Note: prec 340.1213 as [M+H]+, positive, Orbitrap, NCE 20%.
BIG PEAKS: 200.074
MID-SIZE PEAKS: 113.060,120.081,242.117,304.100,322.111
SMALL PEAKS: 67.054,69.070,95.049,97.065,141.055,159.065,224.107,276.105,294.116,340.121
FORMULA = C16H21NO5S
GROUPS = carboxylic acid; amide; benzene ring
SMILES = CS(=O)(=O)CCc1ccc(NC(=O)C2(C(=O)O)CCCC2)cc1
